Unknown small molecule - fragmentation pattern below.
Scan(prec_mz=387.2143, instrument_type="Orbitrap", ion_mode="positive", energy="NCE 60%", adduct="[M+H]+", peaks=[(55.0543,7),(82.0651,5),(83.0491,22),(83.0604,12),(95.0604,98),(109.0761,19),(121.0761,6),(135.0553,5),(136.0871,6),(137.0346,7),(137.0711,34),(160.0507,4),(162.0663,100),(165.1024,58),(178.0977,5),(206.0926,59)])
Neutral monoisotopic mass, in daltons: 386.2066. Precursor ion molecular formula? C19H27N6O3+. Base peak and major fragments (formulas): 206.0926 C10H12N3O2+; 165.1024 C9H13N2O+; 162.0663 C8H8N3O+; 137.0711 C7H9N2O+; 109.0761 C6H9N2+; 95.0604 C5H7N2+; 83.0604 C4H7N2+; 83.0491 C5H7O+. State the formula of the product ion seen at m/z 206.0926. C10H12N3O2+. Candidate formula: C19H26N6O3. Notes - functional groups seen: aniline nitrogen, urea, pyridine, morpholine, pyrazole. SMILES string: Cn1cc(C2OCCCC2NC(=O)Nc2ccc(N3CCOCC3)nc2)cn1.
